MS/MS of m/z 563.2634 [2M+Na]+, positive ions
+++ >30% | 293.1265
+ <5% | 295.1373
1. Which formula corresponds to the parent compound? C16H18N2O2
2. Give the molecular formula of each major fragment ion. 293.1265 C16H18N2NaO2+
3. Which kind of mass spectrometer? Bruker timsTOF Pro 2
4. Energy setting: 20 eV
5. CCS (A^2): 238.6
